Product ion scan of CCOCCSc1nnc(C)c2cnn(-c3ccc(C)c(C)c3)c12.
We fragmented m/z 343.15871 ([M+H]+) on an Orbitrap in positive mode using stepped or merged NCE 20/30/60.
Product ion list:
m/z (Th): 45.03324 58.99460 137.04143 210.10223 236.08167 271.10104 297.11672 343.15806
norm. int.: 9 4 4 5 12 8 100 94
ann: [C2H5O+] [C2H3S+] - - - [C14H15N4S+] [C16H17N4S+] [C18H23N4OS+]
